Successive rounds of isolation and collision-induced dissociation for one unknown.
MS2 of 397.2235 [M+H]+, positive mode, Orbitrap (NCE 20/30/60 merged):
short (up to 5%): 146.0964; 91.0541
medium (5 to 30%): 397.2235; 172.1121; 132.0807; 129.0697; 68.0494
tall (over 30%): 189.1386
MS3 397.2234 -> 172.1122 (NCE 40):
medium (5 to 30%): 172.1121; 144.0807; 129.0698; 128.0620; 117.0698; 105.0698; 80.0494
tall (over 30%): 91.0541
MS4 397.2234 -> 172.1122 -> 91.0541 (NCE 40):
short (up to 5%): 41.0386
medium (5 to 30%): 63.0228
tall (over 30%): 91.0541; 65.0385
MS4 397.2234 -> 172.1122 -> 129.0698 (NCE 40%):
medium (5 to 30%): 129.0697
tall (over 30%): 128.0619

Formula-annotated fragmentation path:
C22H29N4O3+ -(C10H15N3O3)-> C12H14N+ -(C5H7N)-> C7H7+
C22H29N4O3+ -(C10H15N3O3)-> C12H14N+ -(C2H5N)-> C10H9+
1. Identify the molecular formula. C22H28N4O3
2. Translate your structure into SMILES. CC(C(=O)N1CCN(C(=O)c2ccco2)CC1)N1CC(N)C(c2ccccc2)C1
